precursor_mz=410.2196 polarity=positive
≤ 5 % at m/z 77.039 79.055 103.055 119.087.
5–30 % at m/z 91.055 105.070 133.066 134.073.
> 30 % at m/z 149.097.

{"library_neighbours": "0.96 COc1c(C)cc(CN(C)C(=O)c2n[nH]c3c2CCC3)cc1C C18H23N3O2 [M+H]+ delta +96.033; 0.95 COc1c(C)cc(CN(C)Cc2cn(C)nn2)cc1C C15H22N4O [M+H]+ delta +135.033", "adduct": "[M+H]+", "formula": "C22H27N5O3", "fragments": "149.097 C10H13O+; 134.073 C7H8N3+; 133.066 C9H9O+; 105.070 C8H9+; 103.055 C8H7+; 91.055 C7H7+; 79.055 C6H7+", "diagnostic_ions": "91.055 = benzyl/tropylium; 77.039 = phenyl", "smiles": "COc1c(C)cc(CN2CCC(OC)(c3nc(-c4cnccn4)no3)CC2)cc1C", "instrument": "Bruker timsTOF Pro 2", "collision_energy": "60 eV", "ccs": "202.3"}
